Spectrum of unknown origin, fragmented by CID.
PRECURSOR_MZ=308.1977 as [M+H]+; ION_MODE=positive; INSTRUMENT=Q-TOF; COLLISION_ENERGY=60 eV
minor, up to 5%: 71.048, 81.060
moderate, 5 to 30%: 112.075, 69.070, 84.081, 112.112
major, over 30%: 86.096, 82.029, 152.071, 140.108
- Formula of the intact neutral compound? C16H25N3O3
- In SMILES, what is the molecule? Cc1noc(C(C)C)c1C(=O)NCCC(=O)N1CCCCC1
